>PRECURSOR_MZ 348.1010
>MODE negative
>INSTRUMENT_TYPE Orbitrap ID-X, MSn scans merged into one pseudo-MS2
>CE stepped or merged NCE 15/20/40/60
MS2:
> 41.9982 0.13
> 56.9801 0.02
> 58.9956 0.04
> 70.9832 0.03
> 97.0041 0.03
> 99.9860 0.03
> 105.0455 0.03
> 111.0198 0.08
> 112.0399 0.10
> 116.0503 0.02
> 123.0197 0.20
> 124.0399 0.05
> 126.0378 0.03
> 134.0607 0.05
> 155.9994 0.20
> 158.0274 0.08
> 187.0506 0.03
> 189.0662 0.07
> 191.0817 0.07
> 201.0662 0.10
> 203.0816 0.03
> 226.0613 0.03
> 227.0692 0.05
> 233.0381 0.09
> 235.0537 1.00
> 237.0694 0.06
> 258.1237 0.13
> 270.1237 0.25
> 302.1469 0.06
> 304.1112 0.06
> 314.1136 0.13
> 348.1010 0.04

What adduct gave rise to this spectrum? [M-H]-. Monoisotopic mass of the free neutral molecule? 349.1096. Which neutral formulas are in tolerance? C16H19N3O4S (-3.9 ppm), C10H18F3N3O7 (-4.0 ppm), C13H20ClF4NO3 (+4.3 ppm); 41 CHNOPSFCl formulas within 5 ppm. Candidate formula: C16H19N3O4S. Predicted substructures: carboxylic acid; amide; lactam; primary amine; thioether. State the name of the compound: cephradine. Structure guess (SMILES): CC1=C(C(=O)O)N2C(=O)C(NC(=O)C(N)C3=CCC=CC3)C2SC1.
